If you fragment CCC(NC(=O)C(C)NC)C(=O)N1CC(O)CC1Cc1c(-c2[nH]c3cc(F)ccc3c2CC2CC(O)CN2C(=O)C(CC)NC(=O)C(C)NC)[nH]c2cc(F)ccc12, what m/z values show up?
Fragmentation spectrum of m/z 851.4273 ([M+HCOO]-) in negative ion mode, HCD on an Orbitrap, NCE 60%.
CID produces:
<pre>
101.0714:9 C4H9N2O-
186.1244:14 C8H16N3O2-
280.0807:8
291.0729:100
294.0964:8
303.0736:8
304.0804:8
305.0886:70
307.1038:8
309.1199:25
317.0890:13
321.1200:44
341.0883:15
347.1348:45
406.1728:38
465.2103:21
</pre>
